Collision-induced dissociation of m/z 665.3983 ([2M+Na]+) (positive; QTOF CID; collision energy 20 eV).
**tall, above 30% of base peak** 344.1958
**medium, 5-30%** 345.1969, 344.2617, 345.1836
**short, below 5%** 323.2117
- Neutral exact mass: 321.2052
- Molecular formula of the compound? C17H27N3O3
- Formula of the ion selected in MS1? C34H54N6NaO6+
